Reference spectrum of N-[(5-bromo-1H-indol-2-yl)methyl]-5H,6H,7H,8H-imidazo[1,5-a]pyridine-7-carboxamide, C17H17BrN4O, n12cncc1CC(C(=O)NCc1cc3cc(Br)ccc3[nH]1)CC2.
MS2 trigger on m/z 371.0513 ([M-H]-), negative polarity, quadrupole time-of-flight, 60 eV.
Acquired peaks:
78.920 100
84.046 44
119.062 32
121.076 75
146.071 61
164.083 47
193.963 21
222.988 29
CCS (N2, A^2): 186.6
